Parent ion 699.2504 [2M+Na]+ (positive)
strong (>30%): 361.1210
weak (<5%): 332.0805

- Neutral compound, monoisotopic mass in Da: 338.1300
- Best-fit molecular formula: C16H22N2O4S
- Degree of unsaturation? 7
- Instrument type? Bruker timsTOF Pro 2
- Energy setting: 40 eV
- Collision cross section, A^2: 262.7
